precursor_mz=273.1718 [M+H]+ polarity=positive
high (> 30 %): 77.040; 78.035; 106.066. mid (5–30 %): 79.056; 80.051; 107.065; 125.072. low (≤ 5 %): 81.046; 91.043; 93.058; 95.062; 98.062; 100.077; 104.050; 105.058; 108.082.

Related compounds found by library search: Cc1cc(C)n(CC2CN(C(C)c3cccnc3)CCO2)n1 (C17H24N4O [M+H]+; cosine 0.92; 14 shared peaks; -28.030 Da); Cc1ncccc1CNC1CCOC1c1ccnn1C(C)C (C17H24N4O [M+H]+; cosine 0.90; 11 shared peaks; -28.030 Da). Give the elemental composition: C15H20N4O. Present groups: tertiary amine, pyridine, morpholine, pyrazole. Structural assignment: CC(c1cccnc1)N1CCOC(Cn2cccn2)C1. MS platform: Bruker timsTOF Pro 2. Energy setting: 60 eV. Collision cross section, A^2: 161.2.
